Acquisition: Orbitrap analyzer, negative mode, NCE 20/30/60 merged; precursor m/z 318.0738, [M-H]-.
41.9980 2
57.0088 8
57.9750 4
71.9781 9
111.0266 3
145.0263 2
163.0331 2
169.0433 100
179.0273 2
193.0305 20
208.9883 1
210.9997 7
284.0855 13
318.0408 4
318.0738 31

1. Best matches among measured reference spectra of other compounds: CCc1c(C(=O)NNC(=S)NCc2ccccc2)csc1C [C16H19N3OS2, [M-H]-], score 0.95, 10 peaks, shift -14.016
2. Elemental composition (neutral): C15H17N3OS2
3. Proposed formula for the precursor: C15H16N3OS2-
4. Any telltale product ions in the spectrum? 41.9980 = cyanate
5. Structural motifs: amide; benzene ring; thiophene
6. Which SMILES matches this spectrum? CCc1cc(C(=O)NNC(=S)NCc2ccccc2)cs1
7. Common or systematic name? N-benzyl-2-[(5-ethyl-3-thienyl)carbonyl]hydrazinecarbothioamide
